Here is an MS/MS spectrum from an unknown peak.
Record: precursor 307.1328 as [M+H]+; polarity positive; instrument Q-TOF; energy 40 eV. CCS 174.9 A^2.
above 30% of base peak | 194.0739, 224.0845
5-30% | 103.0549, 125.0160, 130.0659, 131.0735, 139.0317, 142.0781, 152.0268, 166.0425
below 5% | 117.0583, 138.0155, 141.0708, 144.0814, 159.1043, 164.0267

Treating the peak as [M+H]+ leaves a neutral of 307.1328 - 1.0073 = 306.1255 Da.
Formula: C15H19ClN4O, +2.6 ppm, RDBE 8 (one of 42 candidates at 10 ppm).
Main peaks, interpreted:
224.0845 C12H15ClNO+, loss of C3H5N3
194.0739 C11H13ClN+, loss of C4H7N3O
166.0425 C9H9ClN+, loss of C6H11N3O
142.0781 C11H10+, loss of C4H10ClN4O
139.0317 C8H8Cl+, loss of C7H12N4O
131.0735 C9H9N+, loss of C6H11ClN3O
130.0659 C9H8N+, loss of C6H12ClN3O
125.0160 C7H6Cl+, loss of C8H14N4O; chlorobenzyl
103.0549 C8H7+, loss of C7H13ClN4O
Substructure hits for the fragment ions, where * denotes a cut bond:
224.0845 *CN1CC(c2cccc(Cl)c2)OCC1C
139.0317 *CC(*)c1cccc(Cl)c1
125.0160 *C(*)c1cccc(Cl)c1
What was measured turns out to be CC1COC(c2cccc(Cl)c2)CN1Cc1ncnn1C, i.e. C15H19ClN4O.
